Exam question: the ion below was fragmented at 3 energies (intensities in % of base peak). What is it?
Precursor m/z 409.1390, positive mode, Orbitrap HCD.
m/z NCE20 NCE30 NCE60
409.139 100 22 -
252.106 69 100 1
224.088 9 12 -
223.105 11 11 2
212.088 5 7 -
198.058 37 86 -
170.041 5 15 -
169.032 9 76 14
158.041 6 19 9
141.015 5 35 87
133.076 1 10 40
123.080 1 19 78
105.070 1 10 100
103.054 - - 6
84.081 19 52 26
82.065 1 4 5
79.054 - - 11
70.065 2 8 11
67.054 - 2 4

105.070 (C8H9+) becomes the base peak at high energy, while 409.139 (C20H23F2N2O3S+) holds that role at low energy.
- What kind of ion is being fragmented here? [M+H]+
- Base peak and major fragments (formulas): 252.106 C13H18NO2S+; 224.088 C12H12F2NO+; 223.105 C12H13F2N2+; 198.058 C9H12NO2S+; 170.041 C8H6F2NO+; 169.032 C8H9O2S+; 158.041 C7H6F2NO+; 141.015 C7H3F2O+
- Neutral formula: C20H22F2N2O3S
- What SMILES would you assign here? Cc1ccc(C)c(S(=O)(=O)N2CCCC2CNC(=O)c2c(F)cccc2F)c1
